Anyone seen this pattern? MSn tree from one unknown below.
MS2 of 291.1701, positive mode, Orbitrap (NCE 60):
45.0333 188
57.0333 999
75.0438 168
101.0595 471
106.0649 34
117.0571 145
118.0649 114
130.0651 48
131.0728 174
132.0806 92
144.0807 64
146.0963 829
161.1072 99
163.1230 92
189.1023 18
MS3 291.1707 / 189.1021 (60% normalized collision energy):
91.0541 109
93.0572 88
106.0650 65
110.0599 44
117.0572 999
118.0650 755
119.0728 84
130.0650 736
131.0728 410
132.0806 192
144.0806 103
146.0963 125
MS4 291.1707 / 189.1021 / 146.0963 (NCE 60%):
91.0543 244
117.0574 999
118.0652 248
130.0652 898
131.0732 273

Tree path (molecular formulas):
C16H23N2O3+, minus C5H10O2 gives C11H13N2O+, minus CHNO gives C10H12N+
Adduct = [M+H]+
Formula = C16H22N2O3
Smiles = C(=O)(C1OCCOC1C)N1CCC(c2ccccn2)CC1
